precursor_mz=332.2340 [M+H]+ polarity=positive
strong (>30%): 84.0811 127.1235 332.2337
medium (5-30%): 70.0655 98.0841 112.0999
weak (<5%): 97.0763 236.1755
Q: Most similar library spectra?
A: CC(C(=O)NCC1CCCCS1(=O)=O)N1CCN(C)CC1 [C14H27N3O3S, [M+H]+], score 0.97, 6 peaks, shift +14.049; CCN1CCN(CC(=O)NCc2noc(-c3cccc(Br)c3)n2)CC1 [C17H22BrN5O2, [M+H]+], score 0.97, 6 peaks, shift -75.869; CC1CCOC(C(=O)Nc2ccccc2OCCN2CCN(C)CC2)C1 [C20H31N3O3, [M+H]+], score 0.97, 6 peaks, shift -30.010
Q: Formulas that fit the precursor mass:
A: C19H29N3O2 (+2.3 ppm), C9H27F2N9O2 (+3.5 ppm), C12H26FN9O (+6.9 ppm); 14 CHNOPSFCl formulas within 10 ppm
Q: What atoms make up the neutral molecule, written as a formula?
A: C19H29N3O2
Q: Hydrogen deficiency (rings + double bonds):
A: 7
Q: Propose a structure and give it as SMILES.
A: N1(CCOc2ccccc2NC(=O)C2CCCC2)CCN(C)CC1
Q: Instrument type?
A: Bruker timsTOF Pro 2
Q: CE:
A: 20/40/60 eV combined
Q: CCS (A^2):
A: 178.0
